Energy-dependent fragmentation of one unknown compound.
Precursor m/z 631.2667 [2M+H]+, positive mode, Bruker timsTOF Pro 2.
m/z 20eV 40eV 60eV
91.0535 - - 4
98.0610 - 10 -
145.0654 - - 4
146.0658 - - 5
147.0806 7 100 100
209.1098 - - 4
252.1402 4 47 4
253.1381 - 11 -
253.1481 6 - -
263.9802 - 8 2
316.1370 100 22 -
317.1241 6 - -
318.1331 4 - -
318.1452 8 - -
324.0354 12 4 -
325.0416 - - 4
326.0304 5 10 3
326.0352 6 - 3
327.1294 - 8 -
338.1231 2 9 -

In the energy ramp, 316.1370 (C18H22NO2S+) starts as the base peak and 147.0806 (C10H11O+) ends as it.
- Propose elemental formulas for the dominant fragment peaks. 316.1370 C18H22NO2S+; 147.0806 C10H11O+
- Predicted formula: C18H21NO2S
- Can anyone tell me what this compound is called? N-[2-(2,3-dihydro-1-benzofuran-5-yl)ethyl]-3-(methanesulfinylmethyl)aniline
- SMILES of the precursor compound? c1c(CS(C)=O)cccc1NCCc1ccc2c(c1)CCO2
